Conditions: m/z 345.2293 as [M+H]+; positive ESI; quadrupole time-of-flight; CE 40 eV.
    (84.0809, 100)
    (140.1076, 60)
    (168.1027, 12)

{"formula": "C19H28N4O2", "diagnostic_ions": "84.0809 = tetrahydropyridinium (piperidine type)", "name": "1-{2-[4-(pyridin-2-yl)-1,4-diazepane-1-carbonyl]piperidin-1-yl}propan-1-one", "smiles": "CCC(=O)N1CCCCC1C(=O)N1CCCN(c2ccccn2)CC1"}
